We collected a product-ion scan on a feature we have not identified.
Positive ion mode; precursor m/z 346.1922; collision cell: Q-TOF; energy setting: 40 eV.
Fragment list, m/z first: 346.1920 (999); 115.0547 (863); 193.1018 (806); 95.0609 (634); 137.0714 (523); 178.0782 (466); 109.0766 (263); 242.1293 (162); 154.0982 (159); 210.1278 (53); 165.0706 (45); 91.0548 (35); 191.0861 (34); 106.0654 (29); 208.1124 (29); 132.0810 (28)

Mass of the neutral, [M+H]+ basis: 346.1922 - 1.0073 = 345.1849 Da
The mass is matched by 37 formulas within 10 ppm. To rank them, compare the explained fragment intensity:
C22H23N3O +2.3 ppm, 100%
C12H21F2N9O +3.5 ppm, 100%
C19H24FN3O2 -1.0 ppm, 99%
C19H27N3OS -7.4 ppm, 99%
Fragment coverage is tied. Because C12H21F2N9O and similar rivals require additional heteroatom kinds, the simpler C22H23N3O is chosen (+2.3 ppm; RDBE 13).
Fragments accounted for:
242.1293 C14H16N3O+, loss of C8H8
210.1278 C15H16N+, loss of C7H8N2O
193.1018 C15H13+, loss of C7H11N3O
178.0782 C14H10+, loss of C8H14N3O
154.0982 C7H12N3O+, loss of C15H12
137.0714 C7H9N2O+, loss of C15H15N
115.0547 C9H7+, loss of C13H17N3O
109.0766 C6H9N2+, loss of C16H15NO
95.0609 C5H7N2+, loss of C17H17NO
Cleavage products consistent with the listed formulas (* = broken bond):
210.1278 *N1Cc2ccccc2CC1c1ccccc1
193.1018 *Cc1ccccc1CC(*)c1ccccc1
178.0782 *c1ccccc1CC(*)c1ccccc1
154.0982 *N(*)C(=O)CCc1cncn1C
The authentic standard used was 3-(1-methyl-1H-imidazol-5-yl)-1-(3-phenyl-1,2,3,4-tetrahydroisoquinolin-2-yl)propan-1-one, C22H23N3O, SMILES Cn1cncc1CCC(=O)N1Cc2ccccc2CC1c1ccccc1.
